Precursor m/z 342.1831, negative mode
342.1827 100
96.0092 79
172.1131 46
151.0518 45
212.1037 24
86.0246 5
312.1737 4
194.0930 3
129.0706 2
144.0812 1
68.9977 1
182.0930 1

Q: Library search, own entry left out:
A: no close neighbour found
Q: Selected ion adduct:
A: [M-H]-
Q: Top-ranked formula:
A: C19H25N3O3
Q: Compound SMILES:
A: CCc1cc(CNC(=O)N(CCO)C2CCCc3ccccc32)on1
Q: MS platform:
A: Bruker timsTOF Pro 2
Q: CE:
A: stepped 20/40/60 eV
Q: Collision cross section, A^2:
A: 189.7
